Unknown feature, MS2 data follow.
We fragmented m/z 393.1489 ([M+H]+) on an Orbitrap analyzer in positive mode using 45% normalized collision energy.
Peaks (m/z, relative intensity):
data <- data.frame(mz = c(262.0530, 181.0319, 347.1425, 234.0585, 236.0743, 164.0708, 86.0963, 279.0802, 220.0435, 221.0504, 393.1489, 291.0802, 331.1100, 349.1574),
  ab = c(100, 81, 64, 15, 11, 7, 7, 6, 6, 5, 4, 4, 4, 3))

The [M+H]+ assignment implies a neutral mass of 393.1489 - 1.0073 = 392.1416 Da.
Formula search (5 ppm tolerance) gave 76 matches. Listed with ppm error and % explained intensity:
C18H22FN4O3P +0.7 ppm, 61%
C17H18F2N6O3 +2.0 ppm, 65%
C15H23F2N4O4P -2.2 ppm, 62%
C19H24N2O5S +2.6 ppm, 100%
The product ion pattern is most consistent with C19H24N2O5S (mass error +2.6 ppm, RDBE 9).
Going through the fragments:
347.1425 C18H23N2O3S+, loss of formic acid (or H2O + CO) (CH2O2)
262.0530 C13H12NO3S+, loss of C6H13NO2
236.0743 C12H14NO2S+, loss of C7H11NO3
234.0585 C12H12NO2S+, loss of C7H13NO3
86.0963 C5H12N+, loss of C14H13NO5S; leucine/isoleucine immonium
Class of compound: Carboxylic acids and derivatives / Amino acids, peptides, and analogues
Spectrum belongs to EiM08-12818 (C19H24N2O5S); structure given as CC(C)CC(NC(=O)c1sc(-c2ccc(OC)c(OC)c2)nc1C)C(=O)O.
